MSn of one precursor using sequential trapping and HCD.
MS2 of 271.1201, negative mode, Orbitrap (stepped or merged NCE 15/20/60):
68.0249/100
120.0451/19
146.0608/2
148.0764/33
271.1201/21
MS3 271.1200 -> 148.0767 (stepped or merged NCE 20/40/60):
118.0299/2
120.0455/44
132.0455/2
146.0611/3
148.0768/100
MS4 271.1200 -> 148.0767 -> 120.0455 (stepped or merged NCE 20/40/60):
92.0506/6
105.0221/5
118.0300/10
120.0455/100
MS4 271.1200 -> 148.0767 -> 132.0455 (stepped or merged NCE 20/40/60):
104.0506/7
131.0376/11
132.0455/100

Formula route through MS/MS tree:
C14H15N4O2- -(C5H5N3O)-> C9H10NO- -(C2H4)-> C7H6NO-
C14H15N4O2- -(C5H5N3O)-> C9H10NO- -(CH4)-> C8H6NO-
1. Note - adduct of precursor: [M-H]-
2. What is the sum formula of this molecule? C14H16N4O2
3. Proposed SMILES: CC(C(=O)N1CCCc2cccc(O)c21)n1cncn1
4. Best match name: 1-(8-hydroxy-1,2,3,4-tetrahydroquinolin-1-yl)-2-(1H-1,2,4-triazol-1-yl)propan-1-one
